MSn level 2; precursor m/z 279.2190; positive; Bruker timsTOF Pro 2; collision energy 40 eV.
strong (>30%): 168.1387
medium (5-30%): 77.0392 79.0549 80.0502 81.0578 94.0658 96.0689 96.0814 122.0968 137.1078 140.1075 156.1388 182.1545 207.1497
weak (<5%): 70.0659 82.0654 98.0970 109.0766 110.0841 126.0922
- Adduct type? [M+H]+
- Molecular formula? C15H26N4O
- Functional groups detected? tertiary amine; piperidine
- Proposed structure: C1CN(Cc2cn(C(C)C)nn2)CCC1C1CCOC1
